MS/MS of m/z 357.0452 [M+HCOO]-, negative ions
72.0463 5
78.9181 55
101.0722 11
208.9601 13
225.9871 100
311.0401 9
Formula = C13H17BrN2O2
Fragments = 311.0401 C13H16BrN2O2-, 225.9871 C9H9BrNO-, 208.9601 C9H6BrO-, 101.0722 C4H9N2O-, 78.9181 Br-, 72.0463 C3H6NO-
Neutral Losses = CH2O2 (formic acid from the adduct) to 311.0401
Groups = amide; benzene ring; aryl bromide
Smiles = c1cc(Br)ccc1CCC(=O)NCCC(=O)NC
Instrument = Bruker timsTOF Pro 2
Collision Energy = 40 eV
Ccs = 176.3
